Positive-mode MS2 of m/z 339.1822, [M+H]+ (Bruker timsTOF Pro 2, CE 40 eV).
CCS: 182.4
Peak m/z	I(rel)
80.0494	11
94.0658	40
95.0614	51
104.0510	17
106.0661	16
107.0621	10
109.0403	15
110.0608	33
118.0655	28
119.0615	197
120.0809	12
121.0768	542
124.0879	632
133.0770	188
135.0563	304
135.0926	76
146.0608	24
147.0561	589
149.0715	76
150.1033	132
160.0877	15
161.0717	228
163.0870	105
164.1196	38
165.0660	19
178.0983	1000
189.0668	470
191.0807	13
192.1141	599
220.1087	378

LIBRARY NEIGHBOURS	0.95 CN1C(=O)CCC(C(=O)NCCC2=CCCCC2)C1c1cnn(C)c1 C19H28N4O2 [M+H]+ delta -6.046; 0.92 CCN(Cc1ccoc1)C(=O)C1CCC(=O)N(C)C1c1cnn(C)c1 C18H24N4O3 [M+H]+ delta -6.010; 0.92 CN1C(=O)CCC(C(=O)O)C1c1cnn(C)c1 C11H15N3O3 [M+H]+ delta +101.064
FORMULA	C19H22N4O2
SMILES	CN1C(=O)CCC(C(=O)N2Cc3ccccc3C2)C1c1cnn(C)c1
